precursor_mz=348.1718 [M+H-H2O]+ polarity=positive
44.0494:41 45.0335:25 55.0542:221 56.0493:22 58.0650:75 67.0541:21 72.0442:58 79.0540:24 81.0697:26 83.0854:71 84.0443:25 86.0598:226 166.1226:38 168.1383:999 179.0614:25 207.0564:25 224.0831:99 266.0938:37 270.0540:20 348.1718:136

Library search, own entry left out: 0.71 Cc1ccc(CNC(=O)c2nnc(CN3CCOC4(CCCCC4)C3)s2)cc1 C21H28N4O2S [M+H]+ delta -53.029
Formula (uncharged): C18H24FN3O4
Which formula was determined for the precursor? C18H23FN3O3+
Which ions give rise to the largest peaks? 224.0831 C10H11FN3O2+, 168.1383 C10H18NO+, 86.0598 C4H8NO+, 83.0854 C6H11+, 72.0442 C3H6NO+, 58.0650 C3H8N+, 55.0542 C4H7+, 44.0494 C2H6N+
Structural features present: amide; alcohol; urea; benzene ring; morpholine; aryl fluoride
Which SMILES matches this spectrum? NC(=O)c1cc(NC(=O)N2CCOCC2C2CCCCC2O)ccc1F
MS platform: Orbitrap ID-X, MSn scans merged into one pseudo-MS2
Energy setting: NCE 20/30/40/60 merged
